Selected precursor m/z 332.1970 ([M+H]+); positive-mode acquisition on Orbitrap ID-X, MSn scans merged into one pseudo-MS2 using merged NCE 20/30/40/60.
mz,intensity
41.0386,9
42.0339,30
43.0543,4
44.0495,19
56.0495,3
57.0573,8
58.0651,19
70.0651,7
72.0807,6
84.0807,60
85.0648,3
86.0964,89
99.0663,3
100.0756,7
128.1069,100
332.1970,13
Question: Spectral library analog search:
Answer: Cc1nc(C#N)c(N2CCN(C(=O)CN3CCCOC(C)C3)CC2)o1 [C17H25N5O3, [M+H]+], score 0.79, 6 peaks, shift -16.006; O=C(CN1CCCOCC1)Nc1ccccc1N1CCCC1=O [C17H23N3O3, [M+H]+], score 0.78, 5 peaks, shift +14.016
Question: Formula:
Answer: C18H25N3O3
Question: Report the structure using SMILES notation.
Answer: CC1CN(CC(=O)Nc2ccccc2N2CCCC2=O)CCCO1
